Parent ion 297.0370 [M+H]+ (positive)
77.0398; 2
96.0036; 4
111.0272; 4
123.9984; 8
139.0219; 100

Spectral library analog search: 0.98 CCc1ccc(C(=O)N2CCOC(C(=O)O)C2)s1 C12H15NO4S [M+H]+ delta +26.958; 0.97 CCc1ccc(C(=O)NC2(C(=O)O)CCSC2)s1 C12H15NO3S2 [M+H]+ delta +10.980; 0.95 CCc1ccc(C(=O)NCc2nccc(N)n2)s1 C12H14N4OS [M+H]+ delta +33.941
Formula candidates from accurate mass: C7H15F2O6PS (+0.7 ppm), C12H12N2O3S2 (+2.7 ppm), C17H9FO2S (-3.4 ppm); 73 CHNOPSFCl formulas within 10 ppm
Empirical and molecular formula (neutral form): C12H12N2O3S2
Assign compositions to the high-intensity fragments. 139.0219 C7H7OS+, 123.9984 C6H4OS+, 111.0272 C6H7S+
Structure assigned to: 2-{[(5-ethylthiophen-2-yl)formamido]methyl}-1,3-thiazole-4-carboxylic acid
Structure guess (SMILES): CCc1ccc(C(=O)NCc2nc(C(=O)O)cs2)s1
MS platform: Bruker timsTOF Pro 2
CE: 40 eV
CCS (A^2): 167.0
